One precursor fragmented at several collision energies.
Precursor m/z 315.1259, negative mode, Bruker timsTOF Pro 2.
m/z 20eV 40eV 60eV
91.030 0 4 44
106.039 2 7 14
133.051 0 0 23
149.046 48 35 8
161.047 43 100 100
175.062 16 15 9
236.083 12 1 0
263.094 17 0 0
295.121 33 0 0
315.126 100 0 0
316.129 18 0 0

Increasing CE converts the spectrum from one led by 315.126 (C16H16FN4O2-) to one led by 161.047 (C7H5N4O-).
Q: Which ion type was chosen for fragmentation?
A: [M-H]-
Q: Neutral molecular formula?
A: C16H17FN4O2
Q: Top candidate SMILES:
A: COC(c1ccccc1F)C(C)Nc1ncnc2onc(C)c12
